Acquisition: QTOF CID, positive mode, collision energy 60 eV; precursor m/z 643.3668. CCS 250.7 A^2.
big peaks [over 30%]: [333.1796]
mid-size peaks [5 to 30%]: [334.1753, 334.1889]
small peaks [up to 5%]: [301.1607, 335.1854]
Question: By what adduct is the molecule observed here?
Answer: [2M+Na]+
Question: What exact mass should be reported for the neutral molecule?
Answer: 310.1893
Question: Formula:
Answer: C16H26N2O4
Question: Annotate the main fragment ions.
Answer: 333.1796 C16H26N2NaO4+
